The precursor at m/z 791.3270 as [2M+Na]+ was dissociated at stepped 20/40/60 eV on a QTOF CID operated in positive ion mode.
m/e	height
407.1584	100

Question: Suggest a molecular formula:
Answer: C21H24N2O5
